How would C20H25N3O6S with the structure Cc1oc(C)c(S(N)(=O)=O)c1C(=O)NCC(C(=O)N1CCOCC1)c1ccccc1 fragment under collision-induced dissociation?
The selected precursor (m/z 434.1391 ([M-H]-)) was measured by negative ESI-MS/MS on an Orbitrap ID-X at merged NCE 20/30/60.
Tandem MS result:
+++ (above 30% of base peak): 217.0282 [C7H9N2O4S-]. ++ (5-30%): 41.9981 [CNO-] 79.9806 [H2NO2S-] 91.0548 [C7H7-] 117.0341 [C8H5O-] 174.0224 [C6H8NO3S-] 204.1023 [C12H14NO2-] 434.1393 [C20H24N3O6S-].
